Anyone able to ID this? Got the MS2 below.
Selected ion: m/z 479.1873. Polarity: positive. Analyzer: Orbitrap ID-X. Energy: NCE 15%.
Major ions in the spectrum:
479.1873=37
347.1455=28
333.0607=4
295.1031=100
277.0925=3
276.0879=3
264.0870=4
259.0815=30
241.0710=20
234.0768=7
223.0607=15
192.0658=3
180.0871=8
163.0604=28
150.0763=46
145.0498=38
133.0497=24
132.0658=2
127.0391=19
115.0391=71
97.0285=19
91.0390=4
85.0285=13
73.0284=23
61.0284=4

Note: [M+NH4]+ assumed; M = 479.1873 - 18.0338 = 461.1535 Da.
The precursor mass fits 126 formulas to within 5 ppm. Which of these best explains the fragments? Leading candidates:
C21H30ClFNO5P +0.1 ppm, 99%
C19H27NO12 +0.3 ppm, 97%
C14H24N9O7P -0.3 ppm, 99%
Fragment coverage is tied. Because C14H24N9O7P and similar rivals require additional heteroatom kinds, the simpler C19H27NO12 is chosen (+0.3 ppm; RDBE 7).
Fragment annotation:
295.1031 C11H19O9+, loss of C8H12N2O3
259.0815 C11H15O7+, loss of C8H16N2O5
163.0604 C6H11O5+, loss of C13H20N2O7
145.0498 C6H9O4+, loss of C13H22N2O8
115.0391 C5H7O3+, loss of C14H24N2O9
Fragment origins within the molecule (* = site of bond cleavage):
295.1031 *C1OC(COC2OCC(O)C(O)C2O)C(O)C(O)C1O
163.0604 *COC1OCC(O)C(O)C1O
Classify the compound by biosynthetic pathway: Shikimates and Phenylpropanoids > Phenylethanoids (C6-C2) > Phenylethanoids
Identification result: Thalictricoside (C19H27NO12) with SMILES O=[N+]([O-])CCc1ccc(OC2OC(COC3OCC(O)C(O)C3O)C(O)C(O)C2O)cc1.
